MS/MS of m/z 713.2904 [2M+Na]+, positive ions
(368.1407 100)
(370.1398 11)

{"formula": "C18H23N3O2S", "instrument": "Bruker timsTOF Pro 2", "collision_energy": "20 eV", "ccs": "267.1"}
